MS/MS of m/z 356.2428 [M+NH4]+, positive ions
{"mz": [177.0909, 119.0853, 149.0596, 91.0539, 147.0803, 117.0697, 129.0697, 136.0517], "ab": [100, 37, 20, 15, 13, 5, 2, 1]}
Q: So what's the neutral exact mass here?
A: 338.2093
Q: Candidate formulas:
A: C19H30O5 (-1.0 ppm), C14H31ClN4O3 (+1.5 ppm), C12H30N6O3S (-3.1 ppm), C16H31FO6 (-4.4 ppm); 13 CHNOPSFCl formulas within 5 ppm
Q: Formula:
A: C19H30O5
Q: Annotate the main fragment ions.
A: 177.0909 C11H13O2+, 149.0596 C9H9O2+, 147.0803 C10H11O+, 119.0853 C9H11+, 117.0697 C9H9+, 91.0539 C7H7+
Q: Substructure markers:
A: 91.0539 = benzyl/tropylium
Q: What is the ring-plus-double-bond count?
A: 5
Q: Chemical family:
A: Organoheterocyclic compounds / Benzodioxoles
Q: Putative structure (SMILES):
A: CCCCOCCOCCOCc1cc2c(cc1CCC)OCO2
Q: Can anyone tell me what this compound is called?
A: Piperonyl butoxide
Q: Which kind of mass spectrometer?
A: Orbitrap ID-X
Q: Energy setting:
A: merged NCE 15/20/60
